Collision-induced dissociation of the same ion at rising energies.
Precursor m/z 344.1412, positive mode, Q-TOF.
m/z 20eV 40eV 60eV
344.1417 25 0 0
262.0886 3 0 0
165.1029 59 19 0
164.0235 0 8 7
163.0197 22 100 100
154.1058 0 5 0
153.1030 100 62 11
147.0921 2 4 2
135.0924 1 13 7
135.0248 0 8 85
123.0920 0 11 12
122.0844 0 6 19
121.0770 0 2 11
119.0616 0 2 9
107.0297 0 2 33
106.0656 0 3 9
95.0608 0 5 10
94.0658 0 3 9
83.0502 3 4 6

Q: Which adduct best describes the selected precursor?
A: [M+H]+
Q: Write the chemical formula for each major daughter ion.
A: 163.0197 C9H4FO2+; 135.0248 C8H4FO+; 123.0920 C7H11N2+; 107.0297 C7H4F+
Q: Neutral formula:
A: C18H18FN3O3
Q: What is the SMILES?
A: Cn1nccc1C1OCCC1CNC(=O)c1ccc(F)c2occc12
